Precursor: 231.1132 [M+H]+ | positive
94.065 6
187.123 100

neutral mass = 230.1055
formula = C13H14N2O2
rdbe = 8
groups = carboxylic acid; pyridine
smiles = Cc1cc(C(=O)O)c(C)n1Cc1ccccn1
name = 2,5-dimethyl-1-(pyridin-2-ylmethyl)-1H-pyrrole-3-carboxylic acid
instrument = Orbitrap ID-X
collision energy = 15% (normalized)
